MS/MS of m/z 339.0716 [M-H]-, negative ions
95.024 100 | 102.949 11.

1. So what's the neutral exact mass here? 340.0786
2. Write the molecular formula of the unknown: C15H21BrN2O2
3. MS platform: Orbitrap ID-X
4. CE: NCE 60
